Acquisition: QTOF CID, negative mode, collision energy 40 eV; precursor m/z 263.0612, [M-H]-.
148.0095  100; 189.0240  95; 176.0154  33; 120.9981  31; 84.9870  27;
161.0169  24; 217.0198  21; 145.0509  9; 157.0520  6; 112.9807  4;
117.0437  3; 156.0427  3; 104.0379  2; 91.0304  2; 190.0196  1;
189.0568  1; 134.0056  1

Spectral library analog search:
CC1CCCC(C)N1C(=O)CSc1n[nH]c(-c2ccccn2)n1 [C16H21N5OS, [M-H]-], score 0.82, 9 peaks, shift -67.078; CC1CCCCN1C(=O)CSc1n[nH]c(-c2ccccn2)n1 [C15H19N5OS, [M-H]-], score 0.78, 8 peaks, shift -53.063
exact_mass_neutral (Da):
264.0681
Formula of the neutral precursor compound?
C11H12N4O2S
Main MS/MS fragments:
217.0198 C9H5N4OS-, 189.0240 C8H5N4S-, 145.0509 C7H5N4-, 84.9870 C2HN2S-
Proposed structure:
CCOC(=O)CSc1n[nH]c(-c2cccnc2)n1
Name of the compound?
ethyl 2-{[5-(pyridin-3-yl)-1H-1,2,4-triazol-3-yl]sulfanyl}acetate
